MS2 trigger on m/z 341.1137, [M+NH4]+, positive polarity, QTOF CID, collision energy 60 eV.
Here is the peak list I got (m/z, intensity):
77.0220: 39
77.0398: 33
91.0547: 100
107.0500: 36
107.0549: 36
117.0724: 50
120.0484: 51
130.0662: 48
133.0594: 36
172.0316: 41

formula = C13H16F3NO3S
smiles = CC1c2ccccc2OC1CNS(=O)(=O)CCC(F)(F)F
